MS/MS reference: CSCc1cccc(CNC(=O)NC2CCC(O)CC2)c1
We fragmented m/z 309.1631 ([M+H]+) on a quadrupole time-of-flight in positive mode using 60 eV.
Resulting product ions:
77.039	87
79.055	73
80.050	16
81.058	8
81.071	55
91.055	64
93.070	16
96.081	12
97.065	7
98.097	16
103.054	56
105.070	100
106.065	3
117.058	5
118.066	11
119.073	31
120.081	57
121.065	9
128.050	4
146.061	16
